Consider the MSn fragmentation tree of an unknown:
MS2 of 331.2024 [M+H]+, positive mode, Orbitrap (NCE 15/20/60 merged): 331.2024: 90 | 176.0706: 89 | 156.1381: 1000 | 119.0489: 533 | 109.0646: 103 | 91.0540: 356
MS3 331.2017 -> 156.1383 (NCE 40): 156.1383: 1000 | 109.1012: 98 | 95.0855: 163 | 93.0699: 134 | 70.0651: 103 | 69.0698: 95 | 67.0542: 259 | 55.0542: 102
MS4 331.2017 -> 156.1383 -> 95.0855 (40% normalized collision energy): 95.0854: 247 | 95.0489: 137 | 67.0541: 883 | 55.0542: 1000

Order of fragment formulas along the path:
C19H27N2O3+ -(C10H9NO2)-> C9H18NO+ -(C2H7NO)-> C7H11+
FORMULA	C19H26N2O3
SMILES	Cc1ccccc1C(=O)NCC(=O)N1CCC(C2CCOCC2)C1
